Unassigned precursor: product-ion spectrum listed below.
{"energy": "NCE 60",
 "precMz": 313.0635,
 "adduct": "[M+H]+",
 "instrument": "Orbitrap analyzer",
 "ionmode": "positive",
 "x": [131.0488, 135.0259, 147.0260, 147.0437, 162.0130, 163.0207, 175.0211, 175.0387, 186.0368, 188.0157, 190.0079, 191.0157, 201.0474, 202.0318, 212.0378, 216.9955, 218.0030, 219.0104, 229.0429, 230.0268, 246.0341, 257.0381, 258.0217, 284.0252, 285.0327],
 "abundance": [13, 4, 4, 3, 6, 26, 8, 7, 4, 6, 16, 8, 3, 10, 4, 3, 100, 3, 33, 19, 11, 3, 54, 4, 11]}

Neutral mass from [M+H]+: 313.0635 - 1.0073 = 312.0562 Da.
Note: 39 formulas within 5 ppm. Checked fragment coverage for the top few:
C11H13ClN6OS +0.7 ppm, 97%
C6H16ClF2N4O4P -1.1 ppm, 94%
C16H12N2O3S -2.0 ppm, 100%
C8H14ClFN6O2S -3.0 ppm, 100%
Result: C16H12N2O3S (-2.0 ppm, RDBE 12). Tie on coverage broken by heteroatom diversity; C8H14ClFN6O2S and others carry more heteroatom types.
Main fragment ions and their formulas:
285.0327 C14H9N2O3S+, loss of ethylene (C2H4)
284.0252 C14H8N2O3S+, loss of C2H5
258.0217 C13H8NO3S+, loss of C3H5N
230.0268 C12H8NO2S+, loss of C4H5NO
202.0318 C11H8NOS+, loss of C5H5NO2
175.0387 C10H7O3+, loss of C6H6N2S
131.0488 C9H7O+, loss of C7H6N2O2S
Annotated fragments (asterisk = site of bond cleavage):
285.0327 *Oc1ccc2cc(-c3csc(CC#N)n3)c(=O)oc2c1
284.0252 *Oc1ccc2cc(-c3csc(CC#N)n3)c(=O)oc2c1
230.0268 *c1ccc2cc(-c3csc(*)n3)c(=O)oc2c1
175.0387 *COc1ccc2cc(*)c(=O)oc2c1
Formula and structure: C16H12N2O3S; CCOc1ccc2cc(-c3csc(CC#N)n3)c(=O)oc2c1
